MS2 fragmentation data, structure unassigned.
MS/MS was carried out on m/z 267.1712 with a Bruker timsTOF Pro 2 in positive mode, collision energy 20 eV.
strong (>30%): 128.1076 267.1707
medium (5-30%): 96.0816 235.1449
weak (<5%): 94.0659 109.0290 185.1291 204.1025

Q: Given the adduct [M+H]+, what is the neutral mass? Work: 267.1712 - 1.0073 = 266.1639 Da.
13 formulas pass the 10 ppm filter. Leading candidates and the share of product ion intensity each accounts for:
C7H22N8OS +0.7 ppm, 96%
C14H22N2O3 +3.3 ppm, 99%
C8H23N6O2P +7.2 ppm, 96%
Candidate C14H22N2O3 preferred (+3.3 ppm, RDBE 5); candidates such as C7H22N8OS achieve the same coverage only with more heteroatom kinds.
Interpreting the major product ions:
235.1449 C13H19N2O2+, loss of methanol (CH4O)
128.1076 C7H14NO+, loss of C7H9NO2
96.0816 C6H10N+, loss of C8H13NO3
Which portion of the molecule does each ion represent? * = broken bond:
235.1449 *C1CC(CN(C)C(=O)c2ccc(C)o2)N(C)C1
128.1076 *CC1CC(OC)CN1C
96.0816 *CC1CC(*)CN1C
Compound: COC1CC(CN(C)C(=O)c2ccc(C)o2)N(C)C1; Formula: C14H22N2O3
